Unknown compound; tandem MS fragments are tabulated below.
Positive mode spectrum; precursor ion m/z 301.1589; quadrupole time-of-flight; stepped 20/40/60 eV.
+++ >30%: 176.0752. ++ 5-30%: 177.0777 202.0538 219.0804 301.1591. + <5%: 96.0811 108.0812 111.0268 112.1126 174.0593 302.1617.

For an [M+H]+ ion, the uncharged species has mass 301.1589 - 1.0073 = 300.1516 Da.
Neutral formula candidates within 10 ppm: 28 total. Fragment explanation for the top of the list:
C12H18F2N6O +2.0 ppm, 87%
C14H24N2O3S +2.9 ppm, 98%
C9H25ClN6OS +5.7 ppm, 89%
C15H17FN6 +5.8 ppm, 91%
C8H25N6O2PS +6.3 ppm, 90%
m/z 111.0268 unexplained by C15H17FN6; explained by C14H24N2O3S as C6H7S+.
The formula C14H24N2O3S best accounts for the observed fragments, at +2.9 ppm and RDBE 4.
Fragment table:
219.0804 C8H15N2O3S+, loss of C6H10
202.0538 C8H12NO3S+, loss of C6H13N
176.0752 C7H14NO2S+, loss of C7H11NO
112.1126 C7H14N+, loss of C7H11NO3S
These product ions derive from CC1(C)CC(NC(=O)N2CC3CS(=O)(=O)CC3(C)C2)C1, molecular formula C14H24N2O3S.
